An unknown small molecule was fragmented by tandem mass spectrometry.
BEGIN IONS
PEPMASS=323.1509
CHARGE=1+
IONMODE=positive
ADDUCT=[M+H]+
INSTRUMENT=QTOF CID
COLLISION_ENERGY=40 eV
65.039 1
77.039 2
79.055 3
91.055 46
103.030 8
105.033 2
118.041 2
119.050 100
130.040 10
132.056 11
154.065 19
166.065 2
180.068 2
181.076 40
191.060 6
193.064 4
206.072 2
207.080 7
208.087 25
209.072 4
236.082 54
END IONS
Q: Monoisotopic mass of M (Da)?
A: 322.1430
Q: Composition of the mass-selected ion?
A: C18H19N4O2+
Q: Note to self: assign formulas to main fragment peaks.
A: 236.082 C14H10N3O+, 208.087 C13H10N3+, 181.076 C12H9N2+, 154.065 C11H8N+, 132.056 C7H6N3+, 130.040 C7H4N3+, 119.050 C8H7O+, 91.055 C7H7+
Q: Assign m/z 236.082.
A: C14H10N3O+
Q: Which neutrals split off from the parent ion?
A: C4H9NO (morpholine) to 236.082
Q: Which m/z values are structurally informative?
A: 91.055 = benzyl/tropylium
Q: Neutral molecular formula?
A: C18H18N4O2
Q: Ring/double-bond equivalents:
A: 12
Q: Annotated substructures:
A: amide, aniline nitrogen, nitrile, benzene ring, pyridine, morpholine
Q: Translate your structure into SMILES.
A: N#Cc1ccc(NCc2cccc(C(=O)N3CCOCC3)c2)nc1
Q: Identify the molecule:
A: 6-({[3-(morpholine-4-carbonyl)phenyl]methyl}amino)pyridine-3-carbonitrile
